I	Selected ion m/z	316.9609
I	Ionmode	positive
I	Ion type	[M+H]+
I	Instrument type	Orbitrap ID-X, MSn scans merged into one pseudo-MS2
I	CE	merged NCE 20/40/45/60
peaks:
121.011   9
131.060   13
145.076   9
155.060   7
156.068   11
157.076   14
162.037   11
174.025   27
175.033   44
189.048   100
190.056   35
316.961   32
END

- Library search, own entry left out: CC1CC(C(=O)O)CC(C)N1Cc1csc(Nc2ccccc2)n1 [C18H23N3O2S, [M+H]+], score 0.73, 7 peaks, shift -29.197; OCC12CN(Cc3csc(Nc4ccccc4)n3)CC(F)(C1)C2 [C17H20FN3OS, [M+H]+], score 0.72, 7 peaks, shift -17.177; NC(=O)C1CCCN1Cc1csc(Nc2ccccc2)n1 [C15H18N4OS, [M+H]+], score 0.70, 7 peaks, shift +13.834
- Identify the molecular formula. C10H9IN2S
- Identify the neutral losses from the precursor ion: I (an iodine radical) to 190.056; HI (hydrogen iodide) to 189.048
- 2D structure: Cc1sc(C)c(-c2ccncn2)c1I
